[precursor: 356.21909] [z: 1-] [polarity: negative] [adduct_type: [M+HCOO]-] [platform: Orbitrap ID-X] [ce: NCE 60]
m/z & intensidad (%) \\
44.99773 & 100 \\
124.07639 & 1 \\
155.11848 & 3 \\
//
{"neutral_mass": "311.2209", "formula": "C16H29N3O3", "smiles": "CNC(=O)C1CCC(NC(=O)NC2CCCCC2CO)CC1"}
